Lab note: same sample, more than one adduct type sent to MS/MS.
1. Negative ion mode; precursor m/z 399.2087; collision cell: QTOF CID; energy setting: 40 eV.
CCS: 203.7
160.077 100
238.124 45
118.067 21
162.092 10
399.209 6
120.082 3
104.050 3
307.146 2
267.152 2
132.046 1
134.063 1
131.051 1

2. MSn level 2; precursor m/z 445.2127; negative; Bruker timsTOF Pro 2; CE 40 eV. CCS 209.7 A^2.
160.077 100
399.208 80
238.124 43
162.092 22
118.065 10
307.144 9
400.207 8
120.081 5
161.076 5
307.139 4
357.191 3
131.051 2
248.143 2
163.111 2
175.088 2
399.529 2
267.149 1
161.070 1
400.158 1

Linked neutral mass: 400.2160 from 399.2087 as [M-H]-, 400.2145 from 445.2127 as [M+HCOO]-
1. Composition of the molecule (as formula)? C26H28N2O2
2. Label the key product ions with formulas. from the [M-H]- precursor, 238.124 C16H16NO-, 162.092 C10H12NO-, 160.077 C10H10NO-, 118.067 C8H8N-
3. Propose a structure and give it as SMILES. C(c1ccccc1)N(C(=O)CCc1ccccc1)C(C)c1cccc(NC(C)=O)c1
